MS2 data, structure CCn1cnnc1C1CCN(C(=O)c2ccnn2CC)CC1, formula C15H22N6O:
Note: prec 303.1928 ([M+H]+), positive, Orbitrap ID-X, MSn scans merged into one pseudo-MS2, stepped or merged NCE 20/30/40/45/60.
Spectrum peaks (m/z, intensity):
strong (>30%): 95.0238 123.0552 207.1244 303.1935
medium (5-30%): 113.0344 136.0868 164.1183 181.1449
weak (<5%): 82.0650 98.0712 179.0929 179.1294 209.1764
